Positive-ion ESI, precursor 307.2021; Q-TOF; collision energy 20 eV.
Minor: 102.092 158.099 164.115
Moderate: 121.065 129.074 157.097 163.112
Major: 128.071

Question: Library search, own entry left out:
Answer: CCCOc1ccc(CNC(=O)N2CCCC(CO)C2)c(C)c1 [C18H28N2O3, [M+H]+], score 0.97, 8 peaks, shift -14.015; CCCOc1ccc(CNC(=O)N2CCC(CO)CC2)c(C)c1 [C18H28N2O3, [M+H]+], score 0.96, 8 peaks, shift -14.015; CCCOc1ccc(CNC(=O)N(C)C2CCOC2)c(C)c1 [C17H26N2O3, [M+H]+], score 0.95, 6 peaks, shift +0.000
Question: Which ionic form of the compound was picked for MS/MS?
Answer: [M+H]+
Question: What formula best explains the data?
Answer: C17H26N2O3
Question: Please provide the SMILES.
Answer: CCCOc1ccc(CNC(=O)N2CCCC2CO)c(C)c1
